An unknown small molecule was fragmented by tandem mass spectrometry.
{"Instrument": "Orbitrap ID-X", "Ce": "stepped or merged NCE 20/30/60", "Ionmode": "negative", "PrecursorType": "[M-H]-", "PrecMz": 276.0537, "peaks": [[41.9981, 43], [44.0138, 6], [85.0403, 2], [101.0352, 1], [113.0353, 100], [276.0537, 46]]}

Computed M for [M-H]-: 276.0537 + 1.0073 = 277.0610
Formula: C13H12ClN3O2, -3.0 ppm, RDBE 9 (one of 19 candidates at 5 ppm).
The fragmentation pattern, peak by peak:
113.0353 C4H5N2O2-, loss of C9H6ClN
44.0138 CH2NO-, loss of C12H9ClN2O
41.9981 CNO-, loss of C12H11ClN2O; cyanate
What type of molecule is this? Organoheterocyclic compounds > Azolidines > Imidazolidines
Conclusion: Necrostatin 2, C13H12ClN3O2, CN1C(=O)NC(Cc2c[nH]c3c(Cl)cccc23)C1=O.
